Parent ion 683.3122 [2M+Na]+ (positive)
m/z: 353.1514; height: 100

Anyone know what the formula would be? C15H26N2O4S. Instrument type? Bruker timsTOF Pro 2. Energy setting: 20 eV. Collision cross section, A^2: 244.8.
